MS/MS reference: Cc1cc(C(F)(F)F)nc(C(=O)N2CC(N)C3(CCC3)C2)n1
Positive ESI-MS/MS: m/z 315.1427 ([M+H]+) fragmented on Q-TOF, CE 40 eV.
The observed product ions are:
strong [30-100%] | 161.033
medium [5-30%] | 81.071, 91.055, 110.097, 141.027, 179.043, 189.027, 206.055
CCS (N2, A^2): 168.7
